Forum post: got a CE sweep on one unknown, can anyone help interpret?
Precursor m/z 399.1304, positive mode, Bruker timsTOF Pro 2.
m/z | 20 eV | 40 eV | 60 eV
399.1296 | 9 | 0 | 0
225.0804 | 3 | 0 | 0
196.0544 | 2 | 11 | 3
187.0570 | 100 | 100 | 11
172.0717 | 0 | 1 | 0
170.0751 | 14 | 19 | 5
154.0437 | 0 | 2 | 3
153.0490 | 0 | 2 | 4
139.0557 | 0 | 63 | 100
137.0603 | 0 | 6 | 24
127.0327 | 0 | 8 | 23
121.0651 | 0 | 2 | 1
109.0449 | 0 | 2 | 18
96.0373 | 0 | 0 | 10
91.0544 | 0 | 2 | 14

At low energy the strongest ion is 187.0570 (C9H9F2O2+), but at high energy 139.0557 (C8H8FO+) outgrows it.
Precursor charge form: [M+H]+
What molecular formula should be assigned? C17H20F2N4O3S
Please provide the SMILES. FC(F)Oc1cc(OC)ccc1CNC(=O)N1CCN(c2nccs2)CC1
